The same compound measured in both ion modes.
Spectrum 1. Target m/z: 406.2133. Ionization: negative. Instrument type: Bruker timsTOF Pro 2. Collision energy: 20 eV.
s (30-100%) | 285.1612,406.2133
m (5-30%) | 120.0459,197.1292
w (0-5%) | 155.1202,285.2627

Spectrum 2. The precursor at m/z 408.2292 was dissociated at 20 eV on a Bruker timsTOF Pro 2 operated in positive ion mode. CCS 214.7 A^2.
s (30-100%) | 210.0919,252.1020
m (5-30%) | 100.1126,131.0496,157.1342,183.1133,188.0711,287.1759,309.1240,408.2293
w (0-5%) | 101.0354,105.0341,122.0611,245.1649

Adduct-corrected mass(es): 407.2206 from 406.2133 as [M-H]-; 407.2219 from 408.2292 as [M+H]+.
Formula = C24H29N3O3
Fragments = from the [M+H]+ precursor, 252.1020 C16H14NO2+, 210.0919 C14H12NO+, 188.0711 C11H10NO2+, 157.1342 C8H17N2O+, 100.1126 C6H14N+
Smiles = O=C(CC(NC(=O)c1ccccc1)c1ccccc1)NCC(=O)NC1CCCCC1
